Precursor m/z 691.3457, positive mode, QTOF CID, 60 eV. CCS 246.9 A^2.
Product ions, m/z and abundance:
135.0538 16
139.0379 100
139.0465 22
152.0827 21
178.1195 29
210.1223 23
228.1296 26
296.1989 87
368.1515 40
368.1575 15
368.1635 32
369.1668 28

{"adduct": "[2M+H]+", "neutral_mass": "345.1689", "formula": "C18H23N3O4", "groups": "carboxylic acid, amide, furan, pyrazole", "smiles": "OC(=O)c1cc(CNC(=O)c2cc(C3CC3)n(C(C)(C)C)n2)oc1C", "name": "5-{[(1-tert-butyl-5-cyclopropyl-1H-pyrazol-3-yl)formamido]methyl}-2-methylfuran-3-carboxylic acid"}
